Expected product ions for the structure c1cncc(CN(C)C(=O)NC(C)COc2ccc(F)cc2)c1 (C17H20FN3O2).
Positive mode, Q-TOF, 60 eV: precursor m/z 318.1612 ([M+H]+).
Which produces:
65.0394,92 67.0426,23 68.0503,23 77.0392,39 78.0349,34 79.0422,76 80.0502,452 82.0660,43 83.0296,28 92.0501,999 93.0576,792 94.0654,775 95.0295,35 104.0498,34 107.0609,401 108.0682,172 121.0398,39 121.0765,382 123.0922,39 125.0406,45
